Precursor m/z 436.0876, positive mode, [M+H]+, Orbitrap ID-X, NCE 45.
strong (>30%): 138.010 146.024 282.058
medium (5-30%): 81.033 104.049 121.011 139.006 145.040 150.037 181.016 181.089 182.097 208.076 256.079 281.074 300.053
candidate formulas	C17H19F2NO8S (+0.9 ppm), C23H18ClN3O2S (-1.2 ppm), C14H20F3NO9S (-1.8 ppm), C12H21Cl2F2N7O2S (-4.4 ppm), C27H15FNO2P (-4.9 ppm); 140 CHNOPSFCl formulas within 5 ppm
formula	C23H18ClN3O2S
groups	amide; lactam; thioether; benzene ring; aryl chloride
smiles	O=C(NN=Cc1ccc(Cl)cc1)c1ccc(N2C(=O)CSC2c2ccccc2)cc1
